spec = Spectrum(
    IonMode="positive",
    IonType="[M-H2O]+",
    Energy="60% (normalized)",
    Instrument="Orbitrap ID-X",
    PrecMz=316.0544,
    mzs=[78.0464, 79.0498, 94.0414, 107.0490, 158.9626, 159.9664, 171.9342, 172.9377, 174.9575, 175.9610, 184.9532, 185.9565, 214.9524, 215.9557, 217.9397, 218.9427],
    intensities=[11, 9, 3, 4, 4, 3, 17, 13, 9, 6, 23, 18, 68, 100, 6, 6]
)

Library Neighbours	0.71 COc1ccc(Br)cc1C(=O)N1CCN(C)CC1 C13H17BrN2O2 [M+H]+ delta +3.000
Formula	C15H15ClN4OS
Fragments	78.0464 C6H6+
Rdbe	10
Smiles	Cc1ccc(NC(=S)NNC(=O)Nc2ccc(Cl)cc2)cc1
Name	N-(4-chlorophenyl)-2-(4-toluidinocarbothioyl)hydrazinecarboxamide
